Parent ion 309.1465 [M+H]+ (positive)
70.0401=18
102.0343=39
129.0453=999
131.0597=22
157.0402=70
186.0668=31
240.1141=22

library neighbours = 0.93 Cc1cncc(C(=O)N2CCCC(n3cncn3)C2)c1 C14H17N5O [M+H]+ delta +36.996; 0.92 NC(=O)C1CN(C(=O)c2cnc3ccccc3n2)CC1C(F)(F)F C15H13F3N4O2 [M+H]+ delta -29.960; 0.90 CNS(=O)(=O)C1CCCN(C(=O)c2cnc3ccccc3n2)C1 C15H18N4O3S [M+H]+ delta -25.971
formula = C16H16N6O
precursor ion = C16H17N6O+
smiles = n1c(C(=O)N2CCC(n3cncn3)CC2)cnc2ccccc12
instrument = Bruker timsTOF Pro 2
collision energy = 40 eV
ccs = 170.6
